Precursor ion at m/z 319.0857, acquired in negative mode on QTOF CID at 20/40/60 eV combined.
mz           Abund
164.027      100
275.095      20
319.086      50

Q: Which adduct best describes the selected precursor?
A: [M-H]-
Q: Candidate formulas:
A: C16H17ClN2O3 (+0.6 ppm), C13H18ClFN2O4 (-2.9 ppm), C14H14ClFN6 (-7.1 ppm); 75 CHNOPSFCl formulas within 10 ppm
Q: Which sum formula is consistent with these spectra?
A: C16H17ClN2O3
Q: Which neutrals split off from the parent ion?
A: CO2 (carbon dioxide) to 275.095
Q: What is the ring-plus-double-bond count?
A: 9
Q: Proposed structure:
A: Cn1c(C(=O)N2CCCC(C(=O)O)C2)c(Cl)c2ccccc21
